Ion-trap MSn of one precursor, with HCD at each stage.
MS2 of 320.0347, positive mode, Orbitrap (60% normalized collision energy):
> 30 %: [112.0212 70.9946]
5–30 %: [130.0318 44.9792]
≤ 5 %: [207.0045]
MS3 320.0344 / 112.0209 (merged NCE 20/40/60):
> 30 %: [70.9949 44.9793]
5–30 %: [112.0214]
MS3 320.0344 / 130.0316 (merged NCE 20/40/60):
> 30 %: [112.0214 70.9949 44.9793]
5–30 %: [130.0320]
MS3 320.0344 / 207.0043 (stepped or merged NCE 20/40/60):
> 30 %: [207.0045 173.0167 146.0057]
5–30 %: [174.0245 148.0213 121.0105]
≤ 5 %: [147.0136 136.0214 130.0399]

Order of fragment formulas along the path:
C14H14N3S3+, minus C9H8N2S2 gives C5H6NS+
C14H14N3S3+, minus C5H7NS gives C9H7N2S2+
adduct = [M+H]+
formula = C14H13N3S3
smiles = Cc1nc(CSc2ncnc3sc4c(c23)CCC4)cs1
